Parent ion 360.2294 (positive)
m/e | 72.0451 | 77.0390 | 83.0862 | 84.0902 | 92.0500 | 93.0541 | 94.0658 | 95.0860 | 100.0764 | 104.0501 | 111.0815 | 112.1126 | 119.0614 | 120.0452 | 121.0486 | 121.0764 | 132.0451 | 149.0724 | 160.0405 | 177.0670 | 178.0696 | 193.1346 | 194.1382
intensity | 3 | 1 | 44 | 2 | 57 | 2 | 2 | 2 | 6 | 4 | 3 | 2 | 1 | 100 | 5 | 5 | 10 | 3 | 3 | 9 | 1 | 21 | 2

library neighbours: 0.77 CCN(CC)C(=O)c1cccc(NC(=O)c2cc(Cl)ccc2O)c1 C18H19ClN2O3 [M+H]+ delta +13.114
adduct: [M+H]+
neutral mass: 359.2209
formula: C20H29N3O3
fragments: 193.1346 C11H17N2O+, 177.0670 C9H9N2O2+, 132.0451 C8H6NO+, 121.0764 C7H9N2+, 120.0452 C7H6NO+, 100.0764 C5H10NO+, 92.0500 C6H6N+, 83.0862 C6H11+
rdbe: 8
smiles: CCN(CC)C(=O)c1cccc(NC(=O)CNC(=O)C2CCCCC2)c1
instrument: Bruker timsTOF Pro 2
collision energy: 60 eV
